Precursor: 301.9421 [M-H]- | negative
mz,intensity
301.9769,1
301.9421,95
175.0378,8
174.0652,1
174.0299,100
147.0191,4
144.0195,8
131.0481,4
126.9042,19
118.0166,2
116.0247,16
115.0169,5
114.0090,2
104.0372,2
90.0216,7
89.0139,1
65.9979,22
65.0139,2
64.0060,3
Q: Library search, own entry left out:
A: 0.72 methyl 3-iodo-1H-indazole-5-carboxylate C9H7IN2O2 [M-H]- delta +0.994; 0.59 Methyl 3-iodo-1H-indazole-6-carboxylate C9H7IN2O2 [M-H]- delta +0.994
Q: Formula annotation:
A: C8H6IN3O2
Q: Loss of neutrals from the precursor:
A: I (an iodine radical) to 175.0378; HI (hydrogen iodide) to 174.0299
Q: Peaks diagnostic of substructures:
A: 126.9042 = iodide
Q: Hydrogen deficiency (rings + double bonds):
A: 7
Q: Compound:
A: METHYL 3-IODO-1H-PYRAZOLO[3,4-B]PYRIDINE-5-CARBOXYLATE
Q: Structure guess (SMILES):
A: c12ncc(C(=O)OC)cc1c(I)[nH]n2
Q: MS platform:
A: Orbitrap ID-X
Q: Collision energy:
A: merged NCE 20/45/60
